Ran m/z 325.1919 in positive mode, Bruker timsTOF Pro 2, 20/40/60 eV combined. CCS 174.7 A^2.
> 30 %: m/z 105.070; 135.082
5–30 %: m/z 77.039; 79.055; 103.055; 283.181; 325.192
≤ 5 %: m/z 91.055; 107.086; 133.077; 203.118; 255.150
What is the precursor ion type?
[M+H]+
Molecular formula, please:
C20H24N2O2
What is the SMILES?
COc1ccc(C)cc1CN1CCCN(C(C)=O)c2ccccc21
Compound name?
1-{5-[(2-methoxy-5-methylphenyl)methyl]-2,3,4,5-tetrahydro-1H-1,5-benzodiazepin-1-yl}ethan-1-one
